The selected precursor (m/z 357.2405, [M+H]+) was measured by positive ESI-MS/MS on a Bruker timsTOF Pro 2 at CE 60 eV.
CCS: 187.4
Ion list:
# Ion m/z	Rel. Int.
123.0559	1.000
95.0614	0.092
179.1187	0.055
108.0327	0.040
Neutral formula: C19H28N6O
Library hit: 4-{1-[5-ethyl-1-(2-methylpropyl)-1H-pyrazole-4-carbonyl]piperidin-3-yl}pyrimidin-2-amine
Identify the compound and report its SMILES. CCc1c(C(=O)N2CCCC(c3ccnc(N)n3)C2)cnn1CC(C)C
